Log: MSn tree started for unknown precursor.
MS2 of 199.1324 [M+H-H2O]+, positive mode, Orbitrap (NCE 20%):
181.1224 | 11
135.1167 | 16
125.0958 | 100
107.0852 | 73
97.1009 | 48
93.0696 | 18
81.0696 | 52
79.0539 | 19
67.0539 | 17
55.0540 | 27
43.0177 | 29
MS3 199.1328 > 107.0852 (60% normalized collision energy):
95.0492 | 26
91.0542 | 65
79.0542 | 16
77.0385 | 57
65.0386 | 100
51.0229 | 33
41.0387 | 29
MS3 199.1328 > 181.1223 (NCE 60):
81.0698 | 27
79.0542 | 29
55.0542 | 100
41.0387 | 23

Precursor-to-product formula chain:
C11H19O3+ -(C3H8O3)-> C8H11+
C11H19O3+ -(H2O)-> C11H17O2+
Formula	C11H20O4
Class	Organoheterocyclic compounds > Oxolanes
Smiles	CCC(O)CC1CCC(C(C)C(=O)O)O1
Name	Homononactinic acid
